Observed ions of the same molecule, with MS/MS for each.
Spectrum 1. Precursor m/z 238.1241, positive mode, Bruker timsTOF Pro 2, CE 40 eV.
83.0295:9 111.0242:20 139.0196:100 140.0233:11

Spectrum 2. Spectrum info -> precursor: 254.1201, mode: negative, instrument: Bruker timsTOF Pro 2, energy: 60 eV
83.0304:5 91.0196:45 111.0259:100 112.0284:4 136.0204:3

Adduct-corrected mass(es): 255.1274 from 238.1241 as [M+H-H2O]+; 255.1274 from 254.1201 as [M-H]-.
FORMULA: C13H18FNO3
FRAGMENTS: from the [M+H-H2O]+ precursor, 139.0196 C7H4FO2+; 111.0242 C6H4FO+; 83.0295 C5H4F+
SMILES: CC(C)C(C)(O)CNC(=O)c1cc(F)ccc1O
